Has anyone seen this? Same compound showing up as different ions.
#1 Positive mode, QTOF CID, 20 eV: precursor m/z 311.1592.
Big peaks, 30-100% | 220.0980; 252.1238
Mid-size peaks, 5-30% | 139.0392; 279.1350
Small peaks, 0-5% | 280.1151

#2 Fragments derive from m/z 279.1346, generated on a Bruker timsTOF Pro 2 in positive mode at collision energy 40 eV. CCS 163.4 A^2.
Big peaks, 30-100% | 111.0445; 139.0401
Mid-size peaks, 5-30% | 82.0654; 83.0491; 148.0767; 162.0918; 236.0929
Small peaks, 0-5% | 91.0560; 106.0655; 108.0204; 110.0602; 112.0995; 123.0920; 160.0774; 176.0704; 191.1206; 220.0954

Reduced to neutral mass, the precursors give 310.1519 from 311.1592 as [M+H]+, 310.1535 from 279.1346 as [M+H-CH3OH]+.
formula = C15H22N2O5
fragments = from the [M+H]+ precursor, 279.1350 C14H19N2O4+, 252.1238 C13H18NO4+, 220.0980 C12H14NO3+, 139.0392 C7H7O3+
smiles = N1(C(=O)c2ccc(COC)o2)CCCC1(COC)C(=O)NC
name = 2-(methoxymethyl)-1-[5-(methoxymethyl)furan-2-carbonyl]-N-methylpyrrolidine-2-carboxamide
